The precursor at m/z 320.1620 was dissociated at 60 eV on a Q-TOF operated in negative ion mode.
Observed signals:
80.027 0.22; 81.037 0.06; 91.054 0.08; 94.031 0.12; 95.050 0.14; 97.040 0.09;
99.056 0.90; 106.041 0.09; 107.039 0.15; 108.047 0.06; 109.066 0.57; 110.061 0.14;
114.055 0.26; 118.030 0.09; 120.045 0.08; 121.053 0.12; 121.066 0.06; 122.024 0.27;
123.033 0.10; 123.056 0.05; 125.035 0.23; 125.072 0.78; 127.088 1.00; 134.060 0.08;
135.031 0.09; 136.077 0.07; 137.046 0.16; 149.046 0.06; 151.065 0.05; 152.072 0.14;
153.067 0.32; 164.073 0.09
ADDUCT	[M-H]-
FORMULA	C16H23N3O4
SMILES	o1ccc(C(=O)NCC(=O)N2CCCC2C(=O)NC)c1CCC
